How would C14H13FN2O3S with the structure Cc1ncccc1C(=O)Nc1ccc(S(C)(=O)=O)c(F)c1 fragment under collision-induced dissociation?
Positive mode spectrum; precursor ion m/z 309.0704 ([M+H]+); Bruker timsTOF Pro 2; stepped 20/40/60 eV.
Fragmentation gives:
# +++ [above 30% of base peak]
230.086 [C13H11FN2O+], 309.071 [C14H14FN2O3S+]
# ++ [5-30%]
92.050 [C6H6N+], 120.045 [C7H6NO+]
# + [below 5%]
229.078 [C13H10FN2O+]
